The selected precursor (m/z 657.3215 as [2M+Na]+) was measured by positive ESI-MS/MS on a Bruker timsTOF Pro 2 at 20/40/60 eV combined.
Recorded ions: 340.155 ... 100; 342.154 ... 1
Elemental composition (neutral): C16H20FN5O.
